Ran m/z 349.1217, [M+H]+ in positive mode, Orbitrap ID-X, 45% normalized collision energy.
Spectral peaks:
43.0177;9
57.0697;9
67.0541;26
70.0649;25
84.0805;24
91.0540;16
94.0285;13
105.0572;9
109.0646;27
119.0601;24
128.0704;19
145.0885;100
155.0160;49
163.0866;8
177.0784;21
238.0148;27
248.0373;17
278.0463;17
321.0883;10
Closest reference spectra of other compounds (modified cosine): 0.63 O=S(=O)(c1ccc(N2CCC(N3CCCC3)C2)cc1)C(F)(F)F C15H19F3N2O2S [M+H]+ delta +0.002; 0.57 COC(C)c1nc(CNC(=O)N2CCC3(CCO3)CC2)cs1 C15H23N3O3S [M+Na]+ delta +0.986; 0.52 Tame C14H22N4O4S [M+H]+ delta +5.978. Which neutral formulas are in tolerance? C17H20N2O4S (+0.1 ppm), C15H22F2N2OS2 (+0.8 ppm), C20H16F4O (+2.0 ppm), C10H14F6N6O (+3.1 ppm), C18H16N6S (-3.7 ppm); 48 CHNOPSFCl formulas within 5 ppm. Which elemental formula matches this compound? C17H20N2O4S. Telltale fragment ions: 70.0649 = pyrrolinium (proline/pyrrolidine immonium); 57.0697 = butyl cation. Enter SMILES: Cc1ccc(S(=O)(=O)n2ccc(C(=O)N3CCC(CO)C3)c2)cc1.
